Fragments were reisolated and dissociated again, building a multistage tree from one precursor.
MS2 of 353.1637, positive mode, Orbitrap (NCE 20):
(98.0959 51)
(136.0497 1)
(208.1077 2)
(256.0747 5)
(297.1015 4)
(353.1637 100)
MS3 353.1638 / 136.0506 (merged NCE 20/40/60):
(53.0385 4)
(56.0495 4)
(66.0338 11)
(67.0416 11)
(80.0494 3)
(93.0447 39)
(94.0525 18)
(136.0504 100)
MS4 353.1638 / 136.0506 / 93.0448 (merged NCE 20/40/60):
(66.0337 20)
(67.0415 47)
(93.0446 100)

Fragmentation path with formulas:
C16H25N4O3S+, minus C10H19NO2S gives C6H6N3O+, minus CHNO gives C5H5N2+
1. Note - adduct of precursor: [M+H]+
2. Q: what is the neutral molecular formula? C16H24N4O3S
3. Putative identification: 6-(AZEPANE-1-SULFONYL)-2-BUTYL-2H,3H-[1,2,4]TRIAZOLO[4,3-A]PYRIDIN-3-ONE
4. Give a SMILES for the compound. N1(S(=O)(=O)c2ccc3nn(CCCC)c(=O)n3c2)CCCCCC1
